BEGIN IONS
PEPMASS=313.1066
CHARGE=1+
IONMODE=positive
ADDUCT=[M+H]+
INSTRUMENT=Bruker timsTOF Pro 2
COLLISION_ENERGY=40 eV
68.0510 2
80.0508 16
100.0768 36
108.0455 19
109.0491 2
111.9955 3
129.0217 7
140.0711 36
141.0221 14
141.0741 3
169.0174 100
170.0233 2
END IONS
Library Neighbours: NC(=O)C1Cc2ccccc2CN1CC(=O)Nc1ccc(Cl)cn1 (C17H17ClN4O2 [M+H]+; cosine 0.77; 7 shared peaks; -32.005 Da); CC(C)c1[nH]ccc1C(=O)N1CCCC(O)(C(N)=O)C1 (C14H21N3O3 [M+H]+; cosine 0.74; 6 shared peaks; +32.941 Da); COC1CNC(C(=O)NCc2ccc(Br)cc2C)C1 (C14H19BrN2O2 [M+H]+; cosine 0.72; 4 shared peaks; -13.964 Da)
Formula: C13H17ClN4O3
Precursor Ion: C13H18ClN4O3+
Smiles: COC1CC(C(N)=O)N(CC(=O)Nc2ccc(Cl)cn2)C1
